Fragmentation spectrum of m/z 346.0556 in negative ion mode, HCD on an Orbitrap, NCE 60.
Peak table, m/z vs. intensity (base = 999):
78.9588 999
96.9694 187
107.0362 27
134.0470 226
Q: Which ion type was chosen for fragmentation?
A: [M-H]-
Q: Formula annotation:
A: C10H14N5O7P
Q: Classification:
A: Purine ribonucleotides
Q: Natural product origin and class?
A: Carbohydrates; Nucleosides
Q: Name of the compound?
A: 5'-adenylic acid
Q: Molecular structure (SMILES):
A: Nc1ncnc2c1ncn2C1OC(COP(=O)(O)O)C(O)C1O
Q: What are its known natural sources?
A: Homo sapiens, Caenorhabditis elegans and 2 more
